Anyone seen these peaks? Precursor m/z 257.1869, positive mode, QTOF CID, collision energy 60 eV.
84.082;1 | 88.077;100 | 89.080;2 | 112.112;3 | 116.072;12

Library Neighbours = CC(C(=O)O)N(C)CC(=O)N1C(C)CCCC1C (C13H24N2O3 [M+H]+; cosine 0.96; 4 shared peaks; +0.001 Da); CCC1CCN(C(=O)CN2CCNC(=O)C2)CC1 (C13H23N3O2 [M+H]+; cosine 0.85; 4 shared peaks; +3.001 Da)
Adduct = [M+H]+
Neutral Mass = 256.1787
Formula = C13H24N2O3
Fragments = 116.072 C5H10NO2+, 88.077 C4H10NO+
Smiles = CCC1CCCCN1C(=O)CN(C)C(C)C(=O)O
